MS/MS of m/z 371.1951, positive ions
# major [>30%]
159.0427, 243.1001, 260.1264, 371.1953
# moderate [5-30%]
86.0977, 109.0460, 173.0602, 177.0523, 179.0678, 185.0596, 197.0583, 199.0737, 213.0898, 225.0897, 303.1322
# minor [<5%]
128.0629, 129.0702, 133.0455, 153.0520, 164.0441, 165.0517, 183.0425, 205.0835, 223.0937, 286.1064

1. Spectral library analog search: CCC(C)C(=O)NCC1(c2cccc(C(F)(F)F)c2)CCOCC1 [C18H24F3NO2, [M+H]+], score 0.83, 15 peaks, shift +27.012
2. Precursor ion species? [M+H]+
3. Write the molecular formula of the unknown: C19H25F3N2O2
4. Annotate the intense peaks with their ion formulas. 260.1264 C13H17F3NO+; 243.1001 C13H14F3O+; 199.0737 C11H10F3+; 197.0583 C11H8F3+; 159.0427 C8H6F3+
5. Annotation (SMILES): CC(NC(=O)NCC1(c2cccc(C(F)(F)F)c2)CCOCC1)C1CC1
6. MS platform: Bruker timsTOF Pro 2
7. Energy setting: stepped 20/40/60 eV
8. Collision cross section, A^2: 182.4
